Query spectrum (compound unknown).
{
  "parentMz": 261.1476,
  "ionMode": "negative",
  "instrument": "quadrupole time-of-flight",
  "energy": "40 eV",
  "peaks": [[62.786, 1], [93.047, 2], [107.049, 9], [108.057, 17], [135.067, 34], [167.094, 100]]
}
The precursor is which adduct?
[M-H]-
What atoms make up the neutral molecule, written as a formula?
C12H18N6O
Putative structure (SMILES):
COC1CN(Cc2n[nH]cc2C)CC1c1c[nH]nn1
